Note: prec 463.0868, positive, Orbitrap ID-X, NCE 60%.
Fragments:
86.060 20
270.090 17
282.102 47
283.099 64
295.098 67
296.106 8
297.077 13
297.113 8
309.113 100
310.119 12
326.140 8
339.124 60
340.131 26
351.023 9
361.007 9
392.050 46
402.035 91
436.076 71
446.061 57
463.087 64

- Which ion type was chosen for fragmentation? [M+H]+
- Neutral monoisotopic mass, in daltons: 462.0804
- What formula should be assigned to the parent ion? C22H20BrN6O+
- So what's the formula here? C22H19BrN6O
- Tentative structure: Nc1ncnc2nc(-c3ccc(N4CCOCC4)nc3)cc(-c3cccc(Br)c3)c12
